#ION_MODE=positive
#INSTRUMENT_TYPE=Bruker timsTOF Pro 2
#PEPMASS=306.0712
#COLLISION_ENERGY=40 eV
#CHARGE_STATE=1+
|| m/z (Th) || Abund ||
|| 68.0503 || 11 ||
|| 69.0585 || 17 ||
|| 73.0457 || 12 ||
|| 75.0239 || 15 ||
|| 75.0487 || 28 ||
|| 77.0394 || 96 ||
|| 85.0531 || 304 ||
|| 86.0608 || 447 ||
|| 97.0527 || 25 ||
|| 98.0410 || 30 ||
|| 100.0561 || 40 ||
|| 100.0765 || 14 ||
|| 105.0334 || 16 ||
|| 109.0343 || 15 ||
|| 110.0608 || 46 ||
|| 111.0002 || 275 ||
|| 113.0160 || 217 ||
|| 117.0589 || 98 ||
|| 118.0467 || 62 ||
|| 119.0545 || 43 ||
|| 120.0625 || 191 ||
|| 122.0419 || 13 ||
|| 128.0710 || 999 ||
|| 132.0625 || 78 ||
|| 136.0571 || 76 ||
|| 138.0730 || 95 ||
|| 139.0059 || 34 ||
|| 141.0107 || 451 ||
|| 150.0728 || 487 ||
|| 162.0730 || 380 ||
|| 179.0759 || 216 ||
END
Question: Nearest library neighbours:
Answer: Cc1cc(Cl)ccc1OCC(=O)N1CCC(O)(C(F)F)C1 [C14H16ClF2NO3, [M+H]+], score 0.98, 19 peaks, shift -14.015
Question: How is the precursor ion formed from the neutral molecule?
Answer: [M+H]+
Question: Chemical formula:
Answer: C13H14ClF2NO3
Question: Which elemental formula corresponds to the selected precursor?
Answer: C13H15ClF2NO3+
Question: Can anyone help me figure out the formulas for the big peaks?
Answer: 162.0730 C7H10F2NO+, 150.0728 C6H10F2NO+, 141.0107 C7H6ClO+, 128.0710 C6H10NO2+, 86.0608 C4H8NO+
Question: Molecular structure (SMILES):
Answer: O=C(COc1ccc(Cl)cc1)N1CCC(O)(C(F)F)C1
